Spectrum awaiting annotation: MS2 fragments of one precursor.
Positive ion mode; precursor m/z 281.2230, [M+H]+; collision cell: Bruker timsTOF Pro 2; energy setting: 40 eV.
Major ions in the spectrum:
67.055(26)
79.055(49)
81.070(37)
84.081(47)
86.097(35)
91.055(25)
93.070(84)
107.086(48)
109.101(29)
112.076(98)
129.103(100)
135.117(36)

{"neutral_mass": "280.2151", "precursor_ion": "C16H29N2O2+", "fragments": "129.103 C6H13N2O+; 112.076 C6H10NO+; 93.070 C7H9+", "formula": "C16H28N2O2", "rdbe": "4", "groups": "urea", "smiles": "CN(C(=O)NC1CCOC2(CCCCC2)C1)C1CCC1"}
